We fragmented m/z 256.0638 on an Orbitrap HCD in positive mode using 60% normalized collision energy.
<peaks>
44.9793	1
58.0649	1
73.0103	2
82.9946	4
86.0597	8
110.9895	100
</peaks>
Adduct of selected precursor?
[M+H]+
Formula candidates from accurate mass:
C11H13NO4S (0.0 ppm), C14H10ClN3 (+0.8 ppm), C9H7F2N5O2 (-1.0 ppm), C8H11F2NO6 (+4.2 ppm), C8H14FNO5S (-4.5 ppm); 10 CHNOPSFCl formulas within 5 ppm
Elemental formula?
C11H13NO4S
Assigned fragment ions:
110.9895 C5H3OS+, 86.0597 C4H8NO+, 82.9946 C4H3S+
Best-matching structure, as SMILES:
O=C(O)CC1COCCN1C(=O)c1ccsc1
